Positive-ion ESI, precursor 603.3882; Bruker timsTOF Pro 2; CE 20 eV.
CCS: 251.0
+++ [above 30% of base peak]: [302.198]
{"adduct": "[2M+H]+", "formula": "C16H23N5O", "rdbe": "8"}
